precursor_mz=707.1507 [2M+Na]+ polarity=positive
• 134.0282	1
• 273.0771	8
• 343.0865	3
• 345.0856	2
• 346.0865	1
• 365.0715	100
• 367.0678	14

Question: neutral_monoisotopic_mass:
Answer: 342.0805
Question: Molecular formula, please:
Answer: C15H19ClN2O3S
Question: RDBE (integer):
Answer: 7
Question: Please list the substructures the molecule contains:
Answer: amide, sulfonamide, benzene ring, pyrrolidine, aryl chloride
Question: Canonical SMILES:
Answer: O=C(CN1CCCS1(=O)=O)N1CCCC1c1cccc(Cl)c1
Question: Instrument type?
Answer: Bruker timsTOF Pro 2
Question: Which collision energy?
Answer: 60 eV
Question: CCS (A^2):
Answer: 250.4
